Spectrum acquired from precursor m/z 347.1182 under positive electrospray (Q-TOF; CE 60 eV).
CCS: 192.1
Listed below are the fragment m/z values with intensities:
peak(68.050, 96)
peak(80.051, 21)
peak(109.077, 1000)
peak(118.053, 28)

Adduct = [M+H]+
Candidate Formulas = C16H18N4O3S (+2.8 ppm), C10H19N8O2PS (+5.8 ppm), C15H22O7S (+6.6 ppm); 90 CHNOPSFCl formulas within 10 ppm
Formula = C16H18N4O3S
Name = 5-[2-(3,5-dimethyl-1H-pyrazol-4-yl)ethyl]-3-(4-methanesulfonylphenyl)-1,2,4-oxadiazole
Smiles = Cc1n[nH]c(C)c1CCc1nc(-c2ccc(S(C)(=O)=O)cc2)no1
